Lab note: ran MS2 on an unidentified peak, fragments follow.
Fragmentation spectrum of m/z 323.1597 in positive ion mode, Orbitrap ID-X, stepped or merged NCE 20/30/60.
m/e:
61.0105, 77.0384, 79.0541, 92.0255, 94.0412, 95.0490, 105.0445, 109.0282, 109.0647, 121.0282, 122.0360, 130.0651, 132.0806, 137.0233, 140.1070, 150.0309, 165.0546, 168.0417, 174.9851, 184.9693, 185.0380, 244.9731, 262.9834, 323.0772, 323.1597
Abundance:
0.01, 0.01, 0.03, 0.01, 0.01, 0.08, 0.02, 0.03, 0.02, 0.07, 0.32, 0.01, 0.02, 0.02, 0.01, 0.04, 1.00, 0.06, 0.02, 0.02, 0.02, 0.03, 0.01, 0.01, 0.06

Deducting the [M+H]+ adduct from the precursor gives 323.1597 - 1.0073 = 322.1524 Da.
Against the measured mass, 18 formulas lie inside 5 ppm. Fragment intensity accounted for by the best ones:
C14H24F2N2O2S -0.7 ppm, 86%
C16H22N2O5 -1.4 ppm, 95%
C10H23N6O4P +1.8 ppm, 31%
C9H19FN8O4 +3.4 ppm, 33%
C7H21F3N8OS +4.1 ppm, 60%
With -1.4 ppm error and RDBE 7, C16H22N2O5 fits the fragments better than the alternatives.
Peak-by-peak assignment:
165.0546 C9H9O3+, loss of C7H14N2O2
150.0309 C8H6O3+, loss of C8H17N2O2
122.0360 C7H6O2+, loss of C9H17N2O3
121.0282 C7H5O2+, loss of C9H18N2O3
109.0282 C6H5O2+, loss of C10H18N2O3
95.0490 C6H7O+, loss of C10H16N2O4
79.0541 C6H7+, loss of C10H16N2O5
Best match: COc1cccc(C(=O)N2CCN(C(C)C(=O)O)CC2)c1OC [C16H22N2O5]
